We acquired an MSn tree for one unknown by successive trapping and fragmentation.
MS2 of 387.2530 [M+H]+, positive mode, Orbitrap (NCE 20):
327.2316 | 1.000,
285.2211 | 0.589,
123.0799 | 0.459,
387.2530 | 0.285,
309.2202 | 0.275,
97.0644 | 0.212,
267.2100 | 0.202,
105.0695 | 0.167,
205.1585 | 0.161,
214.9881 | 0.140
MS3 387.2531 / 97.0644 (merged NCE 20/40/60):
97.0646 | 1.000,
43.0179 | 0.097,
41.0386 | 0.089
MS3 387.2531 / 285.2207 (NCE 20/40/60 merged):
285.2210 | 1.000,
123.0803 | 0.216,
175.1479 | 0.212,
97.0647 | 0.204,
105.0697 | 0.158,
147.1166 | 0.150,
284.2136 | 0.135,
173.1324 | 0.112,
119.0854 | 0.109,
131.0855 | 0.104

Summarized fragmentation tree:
C24H35O4+, minus C18H26O3 gives C6H9O+
C24H35O4+, minus C4H6O3 gives C20H29O+
{"formula": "C24H34O4", "class": "Lipids and lipid-like molecules > Steroids and steroid derivatives > Pregnane steroids", "smiles": "CC(=O)OC1(C(C)=O)CCC2C3CC(C)C4=CC(=O)CCC4(C)C3CCC21C", "name": "Medroxyprogesterone Acetate,(S)"}
